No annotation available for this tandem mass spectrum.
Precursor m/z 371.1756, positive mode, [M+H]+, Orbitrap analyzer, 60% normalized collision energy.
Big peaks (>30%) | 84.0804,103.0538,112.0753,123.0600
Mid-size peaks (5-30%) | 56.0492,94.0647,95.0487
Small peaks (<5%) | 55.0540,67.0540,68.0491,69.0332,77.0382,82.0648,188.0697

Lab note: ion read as [M+H]+, so M = 371.1756 - 1.0073 = 370.1683 Da.
Elemental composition C21H23FN2O3 (-2.6 ppm, RDBE 11), picked from 37 formulas within 5 ppm.
Assign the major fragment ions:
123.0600 C8H8F+, loss of C13H16N2O3
112.0753 C6H10NO+, loss of C15H14FNO2
103.0538 C8H7+, loss of C13H17FN2O3
84.0804 C5H10N+, loss of C16H14FNO3; tetrahydropyridinium (piperidine type)
56.0492 C3H6N+, loss of C18H18FNO3
Cleavage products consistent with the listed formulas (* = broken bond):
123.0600 *C(C)c1ccccc1F
112.0753 *C(=O)C1CCN(*)CC1
103.0538 *c1ccccc1C(*)C
84.0804 *C1CCN(*)CC1
Structure: CC(c1ccccc1F)N1CCC(C(=O)Nc2ccc3c(c2)OCO3)CC1 (C21H23FN2O3).
